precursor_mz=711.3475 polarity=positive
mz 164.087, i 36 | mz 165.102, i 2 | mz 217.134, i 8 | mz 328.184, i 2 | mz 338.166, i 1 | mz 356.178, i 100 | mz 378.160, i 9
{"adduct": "[2M+H]+", "neutral_mass": "355.1696", "formula": "C20H22FN3O2", "fragments": "217.134 C13H17N2O+; 164.087 C10H11FN+", "smiles": "N(C)(C(C)=O)c1cccc(NC2CCCN(c3ccccc3F)C2=O)c1", "instrument": "Bruker timsTOF Pro 2", "collision_energy": "40 eV", "ccs": "251.4"}
